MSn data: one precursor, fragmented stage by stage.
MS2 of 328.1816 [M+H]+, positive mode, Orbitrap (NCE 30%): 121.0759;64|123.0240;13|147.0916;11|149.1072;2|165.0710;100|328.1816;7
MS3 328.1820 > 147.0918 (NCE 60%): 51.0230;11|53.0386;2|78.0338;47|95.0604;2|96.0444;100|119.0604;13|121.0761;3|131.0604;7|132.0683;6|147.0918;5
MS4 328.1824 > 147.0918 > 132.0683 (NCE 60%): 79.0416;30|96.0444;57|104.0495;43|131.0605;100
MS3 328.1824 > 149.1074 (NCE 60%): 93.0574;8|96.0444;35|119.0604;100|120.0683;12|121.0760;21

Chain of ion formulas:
C19H23FN3O+ -(C10H12FNO)-> C9H11N2+ -(CH3)-> C8H8N2+
C19H23FN3O+ -(C10H10FNO)-> C9H13N2+
Question: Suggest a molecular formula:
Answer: C19H22FN3O
Question: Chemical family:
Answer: Carbonyl compounds
Question: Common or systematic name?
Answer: Azaperone
Question: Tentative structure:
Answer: O=C(CCCN1CCN(c2ccccn2)CC1)c1ccc(F)cc1
